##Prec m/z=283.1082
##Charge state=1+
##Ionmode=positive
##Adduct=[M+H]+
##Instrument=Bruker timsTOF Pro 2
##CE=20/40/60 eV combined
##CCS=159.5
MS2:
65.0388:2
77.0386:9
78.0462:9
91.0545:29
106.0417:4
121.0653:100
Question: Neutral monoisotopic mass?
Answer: 282.1004
Question: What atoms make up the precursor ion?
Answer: C16H15N2O3+
Question: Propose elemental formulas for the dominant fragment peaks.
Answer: 121.0653 C8H9O+, 106.0417 C7H6O+, 91.0545 C7H7+, 78.0462 C6H6+, 77.0386 C6H5+
Question: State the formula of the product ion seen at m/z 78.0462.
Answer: C6H6+
Question: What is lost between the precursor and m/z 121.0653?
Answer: C8H6N2O2
Question: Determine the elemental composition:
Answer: C16H14N2O3
Question: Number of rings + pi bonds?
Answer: 11
Question: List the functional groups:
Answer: methoxy; benzene ring
Question: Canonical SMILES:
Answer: C(Oc1ccccc1-c1nnco1)c1cccc(OC)c1
